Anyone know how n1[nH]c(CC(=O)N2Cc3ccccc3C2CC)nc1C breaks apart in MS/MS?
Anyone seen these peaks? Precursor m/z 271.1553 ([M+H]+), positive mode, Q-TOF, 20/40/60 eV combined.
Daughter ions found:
Big peaks (above 30% of base peak): 91.055 [C7H7+],131.086 [C10H11+],271.156 [C15H19N4O+]
Mid-size peaks (5-30%): 96.057 [C4H6N3+],115.055 [C9H7+],116.063 [C9H8+],124.052 [C5H6N3O+],129.071 [C10H9+],141.078 [C5H9N4O+],148.113 [C10H14N+]
Small peaks (below 5%): 128.063 [C10H8+]
